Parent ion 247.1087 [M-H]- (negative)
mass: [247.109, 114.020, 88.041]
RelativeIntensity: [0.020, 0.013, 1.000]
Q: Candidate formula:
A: C13H16N2O3
Q: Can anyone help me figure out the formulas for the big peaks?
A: 88.041 C3H6NO2-
Q: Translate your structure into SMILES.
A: O=C(O)CCNC(=O)NC1Cc2ccccc2C1
Q: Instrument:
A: Bruker timsTOF Pro 2
Q: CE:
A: 20 eV
Q: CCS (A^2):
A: 162.3
